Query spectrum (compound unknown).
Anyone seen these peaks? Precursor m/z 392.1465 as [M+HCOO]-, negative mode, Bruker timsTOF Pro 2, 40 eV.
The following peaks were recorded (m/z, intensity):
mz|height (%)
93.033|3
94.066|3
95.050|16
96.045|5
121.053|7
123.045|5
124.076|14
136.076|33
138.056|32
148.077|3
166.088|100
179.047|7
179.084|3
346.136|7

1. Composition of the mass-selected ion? C18H22N3O7-
2. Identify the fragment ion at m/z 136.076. C8H10NO-
3. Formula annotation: C17H21N3O5
4. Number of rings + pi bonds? 9
5. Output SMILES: Cc1ccc(C2COCCN2C(=O)NCCNC(=O)c2ccco2)o1
